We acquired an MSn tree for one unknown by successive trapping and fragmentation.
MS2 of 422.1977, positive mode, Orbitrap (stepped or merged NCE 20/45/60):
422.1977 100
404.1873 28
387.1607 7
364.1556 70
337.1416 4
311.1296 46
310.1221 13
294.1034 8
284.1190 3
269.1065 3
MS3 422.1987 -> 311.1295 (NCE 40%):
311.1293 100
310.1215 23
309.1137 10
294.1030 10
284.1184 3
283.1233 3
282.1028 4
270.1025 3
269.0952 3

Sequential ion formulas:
C26H24N5O+ -(C6H9NO)-> C20H15N4+
- What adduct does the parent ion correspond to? [M+H]+
- Which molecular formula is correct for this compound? C26H23N5O
- Chemical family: Quinolines and derivatives / Phenylquinolines
- In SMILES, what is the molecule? CC1(O)CC(c2nc(-c3ccc4ccc(-c5ccccc5)nc4c3)c3c(N)nccn23)C1
- Which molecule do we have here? Linsitinib
